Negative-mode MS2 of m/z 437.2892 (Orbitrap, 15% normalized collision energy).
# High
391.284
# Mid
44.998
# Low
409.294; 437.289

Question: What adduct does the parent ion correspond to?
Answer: [M+HCOO]-
Question: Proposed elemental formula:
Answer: C24H40O4
Question: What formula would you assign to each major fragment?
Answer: 391.284 C24H39O4-, 44.998 CHO2-
Question: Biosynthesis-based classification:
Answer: Terpenoids / Steroids / Cholane steroids
Question: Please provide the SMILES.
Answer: CC(CCC(=O)O)C1CCC2C3CC(O)C4CC(O)CCC4(C)C3CCC12C
Question: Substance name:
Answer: Hyodeoxycholic acid
Question: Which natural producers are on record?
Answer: Mus musculus, Ginkgo biloba
